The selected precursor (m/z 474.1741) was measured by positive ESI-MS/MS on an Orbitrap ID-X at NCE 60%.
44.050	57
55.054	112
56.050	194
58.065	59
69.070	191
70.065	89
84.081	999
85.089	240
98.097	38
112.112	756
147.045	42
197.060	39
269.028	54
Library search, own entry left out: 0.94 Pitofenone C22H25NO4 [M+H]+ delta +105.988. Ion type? [M+H]+. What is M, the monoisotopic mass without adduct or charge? 473.1661. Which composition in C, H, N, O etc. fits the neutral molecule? C28H27NO4S. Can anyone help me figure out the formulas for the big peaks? 112.112 C7H14N+; 85.089 C5H11N+; 84.081 C5H10N+; 69.070 C5H9+; 56.050 C3H6N+. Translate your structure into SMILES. O=C(c1ccc(OCCN2CCCCC2)cc1)c1c(-c2ccc(O)cc2)sc2cc(O)ccc12. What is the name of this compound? raloxifene.
